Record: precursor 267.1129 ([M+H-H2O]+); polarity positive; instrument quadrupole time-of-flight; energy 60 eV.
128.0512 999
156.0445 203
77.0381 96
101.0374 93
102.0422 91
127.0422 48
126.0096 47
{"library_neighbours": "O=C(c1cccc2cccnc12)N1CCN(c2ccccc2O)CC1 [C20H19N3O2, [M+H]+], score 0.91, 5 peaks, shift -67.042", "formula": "C16H16N2O3", "fragments": "156.0445 C10H6NO+, 128.0512 C9H6N+, 127.0422 C9H5N+, 77.0381 C6H5+", "diagnostic_ions": "77.0381 = phenyl", "name": "1-(quinoline-8-amido)cyclopentane-1-carboxylic acid", "smiles": "O=C(NC1(C(=O)O)CCCC1)c1cccc2cccnc12"}
